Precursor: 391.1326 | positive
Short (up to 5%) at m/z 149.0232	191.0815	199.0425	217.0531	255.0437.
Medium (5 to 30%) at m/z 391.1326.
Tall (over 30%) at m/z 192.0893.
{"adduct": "[M+H]+", "candidate_formulas": "C16H24Cl2F4N2 (+0.1 ppm), C19H28ClFOS2 (-0.2 ppm), C19H22N2O5S (+1.0 ppm), C20H18N6OS (-2.5 ppm), C22H27ClS2 (+2.7 ppm); 74 CHNOPSFCl formulas within 5 ppm", "formula": "C19H22N2O5S", "precursor_ion": "C19H23N2O5S+", "fragments": "255.0437 C10H11N2O4S+; 199.0425 C9H11O3S+; 192.0893 C10H12N2O2+", "smiles": "COc1cc(C)c(C)cc1S(=O)(=O)Nc1ccc2c(c1)C(=O)N(C)CCO2", "instrument": "Orbitrap ID-X", "collision_energy": "NCE 20%"}
